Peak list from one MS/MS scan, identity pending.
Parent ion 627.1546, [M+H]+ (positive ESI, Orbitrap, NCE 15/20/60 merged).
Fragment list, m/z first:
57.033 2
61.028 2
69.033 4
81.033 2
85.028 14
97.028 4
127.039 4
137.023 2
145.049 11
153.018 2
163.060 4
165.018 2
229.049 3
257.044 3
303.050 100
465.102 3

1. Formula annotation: C27H30O17
2. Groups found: phenol, alcohol, glycoside, benzene ring
3. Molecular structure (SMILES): c1cc(O)c(O)cc1-c1oc2cc(O)cc(O)c2c(=O)c1OC1OC(COC2OC(CO)C(O)C(O)C2O)C(O)C(O)C1O
4. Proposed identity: Quercetin 3-gentiobioside
5. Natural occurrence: Vicia faba, Vachellia tortilis, Arnica viscosa, Arnica venosa, among others
